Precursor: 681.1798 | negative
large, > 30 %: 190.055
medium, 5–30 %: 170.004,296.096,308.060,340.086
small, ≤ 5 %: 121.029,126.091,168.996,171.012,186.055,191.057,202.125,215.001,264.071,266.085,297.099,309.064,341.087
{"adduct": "[2M-H]-", "formula": "C15H19NO6S", "fragments": "340.086 C15H18NO6S-; 308.060 C14H14NO5S-; 296.096 C14H18NO4S-; 190.055 C7H12NO3S-; 170.004 C7H6O3S-", "rdbe": "7", "smiles": "COc1ccc(C(=O)O)cc1S(=O)(=O)NC12CC1COC2(C)C", "instrument": "Bruker timsTOF Pro 2", "collision_energy": "60 eV", "ccs": "241.4"}
